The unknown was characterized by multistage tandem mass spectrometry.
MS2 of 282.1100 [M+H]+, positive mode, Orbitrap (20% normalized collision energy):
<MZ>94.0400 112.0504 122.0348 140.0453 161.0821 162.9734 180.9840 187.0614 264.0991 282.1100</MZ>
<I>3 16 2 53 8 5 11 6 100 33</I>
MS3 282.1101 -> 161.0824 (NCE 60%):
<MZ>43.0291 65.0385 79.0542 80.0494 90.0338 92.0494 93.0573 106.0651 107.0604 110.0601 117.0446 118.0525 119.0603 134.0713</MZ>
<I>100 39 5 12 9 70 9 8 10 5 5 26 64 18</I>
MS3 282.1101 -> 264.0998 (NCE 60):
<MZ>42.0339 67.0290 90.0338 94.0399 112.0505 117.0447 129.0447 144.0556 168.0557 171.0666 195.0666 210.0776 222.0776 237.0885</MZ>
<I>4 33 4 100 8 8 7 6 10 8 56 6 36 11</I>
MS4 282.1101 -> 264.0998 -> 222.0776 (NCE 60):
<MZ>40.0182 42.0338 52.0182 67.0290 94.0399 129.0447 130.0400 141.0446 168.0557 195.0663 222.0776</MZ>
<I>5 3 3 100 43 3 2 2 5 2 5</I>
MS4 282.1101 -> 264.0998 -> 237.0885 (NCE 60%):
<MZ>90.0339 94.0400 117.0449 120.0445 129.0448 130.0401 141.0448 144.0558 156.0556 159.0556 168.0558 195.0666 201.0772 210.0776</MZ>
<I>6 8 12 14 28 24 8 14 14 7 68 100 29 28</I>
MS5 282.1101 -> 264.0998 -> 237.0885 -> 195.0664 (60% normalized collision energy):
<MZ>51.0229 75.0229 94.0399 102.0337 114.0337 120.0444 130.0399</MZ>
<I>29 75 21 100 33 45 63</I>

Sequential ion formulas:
C13H12N7O+ -(C5H3N3O)-> C8H9N4+
C13H12N7O+ -(H2O)-> C13H10N7+ -(CH2N2)-> C12H8N5+
C13H12N7O+ -(H2O)-> C13H10N7+ -(CHN)-> C12H9N6+ -(CH2N2)-> C11H7N4+
Formula	C13H11N7O
Smiles	Nc1nccnc1C(=O)Nc1ccccc1-c1ncn[nH]1
